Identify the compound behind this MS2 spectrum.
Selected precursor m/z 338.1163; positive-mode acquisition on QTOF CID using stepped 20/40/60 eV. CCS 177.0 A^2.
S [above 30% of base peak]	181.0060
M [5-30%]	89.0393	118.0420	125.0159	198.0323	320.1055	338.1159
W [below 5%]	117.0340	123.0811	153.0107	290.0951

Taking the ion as [M+H]+, the neutral mass is 338.1163 - 1.0073 = 337.1090 Da.
Elemental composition C17H20ClNO4 (+2.8 ppm, RDBE 8), picked from 66 formulas within 10 ppm.
How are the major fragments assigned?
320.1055 C17H19ClNO3+, loss of water (H2O)
198.0323 C9H9ClNO2+, loss of C8H12O2
181.0060 C9H6ClO2+, loss of C8H15NO2
125.0159 C7H6Cl+, loss of C10H15NO4; chlorobenzyl
89.0393 C7H5+, loss of C10H16ClNO4
Spectrum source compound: O=C(NC1CC(O)C12CCOCC2)c1cc(Cl)cc2c1OCC2, C17H20ClNO4.
